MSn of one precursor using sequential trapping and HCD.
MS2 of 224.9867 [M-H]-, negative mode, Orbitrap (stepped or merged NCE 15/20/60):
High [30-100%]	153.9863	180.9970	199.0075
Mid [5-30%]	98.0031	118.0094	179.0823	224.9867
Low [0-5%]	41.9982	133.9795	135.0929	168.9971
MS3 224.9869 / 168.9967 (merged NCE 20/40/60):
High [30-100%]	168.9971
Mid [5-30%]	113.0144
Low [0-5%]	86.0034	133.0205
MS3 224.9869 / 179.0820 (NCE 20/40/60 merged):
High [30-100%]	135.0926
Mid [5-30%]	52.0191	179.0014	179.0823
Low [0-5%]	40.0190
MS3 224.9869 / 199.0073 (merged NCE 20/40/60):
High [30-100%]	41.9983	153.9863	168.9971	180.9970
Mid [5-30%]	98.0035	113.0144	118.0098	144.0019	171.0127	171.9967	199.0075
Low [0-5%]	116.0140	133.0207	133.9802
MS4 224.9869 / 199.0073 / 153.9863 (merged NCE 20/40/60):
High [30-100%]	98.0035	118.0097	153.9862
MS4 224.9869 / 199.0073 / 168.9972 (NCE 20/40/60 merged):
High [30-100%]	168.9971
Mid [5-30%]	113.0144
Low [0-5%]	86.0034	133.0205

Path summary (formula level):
C9H3ClFN2O2-, minus C2O2 gives C7H3ClFN2-
Formula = C9H4ClFN2O2
Smiles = O=C(O)c1ncc2cc(Cl)c(F)cc2n1
